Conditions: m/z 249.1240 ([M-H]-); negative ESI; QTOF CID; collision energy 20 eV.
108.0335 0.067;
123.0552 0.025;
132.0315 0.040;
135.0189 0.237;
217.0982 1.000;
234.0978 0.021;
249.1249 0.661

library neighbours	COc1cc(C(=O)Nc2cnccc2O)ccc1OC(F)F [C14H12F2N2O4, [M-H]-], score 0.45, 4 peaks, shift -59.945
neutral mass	250.1317
formula	C13H18N2O3
groups	amide, methoxy, pyridine
smiles	COc1ccncc1NC(=O)CCC1CCOC1
